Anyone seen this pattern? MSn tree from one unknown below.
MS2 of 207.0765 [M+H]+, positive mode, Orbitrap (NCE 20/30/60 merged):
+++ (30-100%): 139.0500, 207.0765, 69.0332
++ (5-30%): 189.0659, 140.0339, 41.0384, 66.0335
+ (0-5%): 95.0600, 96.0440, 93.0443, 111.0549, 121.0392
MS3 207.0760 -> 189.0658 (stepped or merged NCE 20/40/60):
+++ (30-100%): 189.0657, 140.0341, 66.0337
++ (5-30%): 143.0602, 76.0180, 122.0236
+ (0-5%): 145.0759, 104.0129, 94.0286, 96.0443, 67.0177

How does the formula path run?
C10H11N2O3+ -(H2O)-> C10H9N2O2+
formula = C10H10N2O3
smiles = O=C(O)c1ccnc(NC(=O)C2CC2)c1
